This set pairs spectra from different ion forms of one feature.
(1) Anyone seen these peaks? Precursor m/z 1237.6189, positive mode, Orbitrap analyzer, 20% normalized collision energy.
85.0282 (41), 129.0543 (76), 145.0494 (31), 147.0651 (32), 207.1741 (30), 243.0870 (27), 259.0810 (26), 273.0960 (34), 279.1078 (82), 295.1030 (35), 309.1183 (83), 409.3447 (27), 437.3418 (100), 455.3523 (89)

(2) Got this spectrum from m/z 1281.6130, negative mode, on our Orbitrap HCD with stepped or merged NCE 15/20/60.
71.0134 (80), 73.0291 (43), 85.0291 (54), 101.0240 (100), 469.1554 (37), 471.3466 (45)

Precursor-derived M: 1236.6116 from 1237.6189 as [M+H]+, 1236.6148 from 1281.6130 as [M+HCOO]-.
{"formula": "C59H96O27", "fragments": "from the [M+HCOO]- precursor, 469.1554 C18H29O14-; 101.0240 C4H5O3-; 85.0291 C4H5O2-; 73.0291 C3H5O2-; 71.0134 C3H3O2-", "smiles": "CC1OC(OC2C(CO)OC(OCC3OC(OC(=O)C45CCC(C)(C)CC4C4=CCC6C7(C)CCC(OC8OCC(O)C(OC9OC(CO)C(O)C(O)C9O)C8O)C(C)(CO)C7CCC6(C)C4(C)CC5)C(O)C(O)C3O)C(O)C2O)C(O)C(O)C1O", "name": "leiyemudanoside B", "main_family": "Lardizabalaceae"}
